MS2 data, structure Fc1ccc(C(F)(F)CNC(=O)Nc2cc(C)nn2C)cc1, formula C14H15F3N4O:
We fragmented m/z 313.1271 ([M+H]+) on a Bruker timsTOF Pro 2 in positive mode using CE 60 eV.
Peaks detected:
#m/z (Th);abundance;ion
68.050;6;
69.046;14;
70.066;2;
81.046;4;
82.053;3;C4H6N2+
83.025;9;
83.061;5;C4H7N2+
85.077;2;
95.061;22;
96.059;19;
97.064;53;
109.045;5;C7H6F+
110.072;27;
112.087;46;C5H10N3+
122.035;5;C5H4N3O+
123.043;8;
127.036;3;
134.040;5;C8H5FN+
138.067;100;C6H8N3O+
CCS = 174.3
